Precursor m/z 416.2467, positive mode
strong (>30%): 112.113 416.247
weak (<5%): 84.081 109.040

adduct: [M+H]+
formula: C22H30FN5O2
fragments: 112.113 C7H14N+
smiles: Cc1c(C(=O)Nc2cc(NC(=O)CN3CCCCC3C)ccc2F)cnn1C(C)C
instrument: Bruker timsTOF Pro 2
collision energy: 20/40/60 eV combined
ccs: 208.1
